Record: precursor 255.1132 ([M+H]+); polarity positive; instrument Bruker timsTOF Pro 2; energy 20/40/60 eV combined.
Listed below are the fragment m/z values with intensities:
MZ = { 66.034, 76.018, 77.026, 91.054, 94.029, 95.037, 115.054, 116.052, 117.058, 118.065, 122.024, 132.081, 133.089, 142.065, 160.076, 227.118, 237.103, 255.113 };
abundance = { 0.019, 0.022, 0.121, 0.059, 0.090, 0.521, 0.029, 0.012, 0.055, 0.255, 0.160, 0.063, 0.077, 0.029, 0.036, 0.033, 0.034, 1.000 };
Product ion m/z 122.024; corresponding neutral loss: C9H11N. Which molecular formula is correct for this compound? C15H14N2O2. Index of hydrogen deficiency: 10. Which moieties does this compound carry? amide; benzene ring; pyridine. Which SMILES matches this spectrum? CC1CN(C(=O)c2cc[nH]c(=O)c2)c2ccccc21.
